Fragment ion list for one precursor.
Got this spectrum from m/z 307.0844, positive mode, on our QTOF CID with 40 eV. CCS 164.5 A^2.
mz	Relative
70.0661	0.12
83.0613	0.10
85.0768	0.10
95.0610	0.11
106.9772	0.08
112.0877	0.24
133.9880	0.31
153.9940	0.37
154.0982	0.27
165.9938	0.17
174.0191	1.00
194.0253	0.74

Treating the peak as [M+H]+ leaves a neutral of 307.0844 - 1.0073 = 306.0771 Da.
Taking C11H13F3N4OS from the 65 candidates at 10 ppm (+3.0 ppm error, RDBE 6).
Given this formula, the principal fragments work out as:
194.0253 C7H7F3NS+, loss of C4H7N3O
165.9938 C5H3F3NS+, loss of C6H11N3O
154.0982 C7H12N3O+, loss of C4H2F3NS
153.9940 C4H3F3NS+, loss of C7H11N3O
112.0877 C5H10N3+, loss of C6H4F3NOS
70.0661 C4H8N+, loss of C7H6F3N3OS
This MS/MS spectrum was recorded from CCC(NCc1noc(C)n1)c1nc(C(F)(F)F)cs1, which has the formula C11H13F3N4OS.
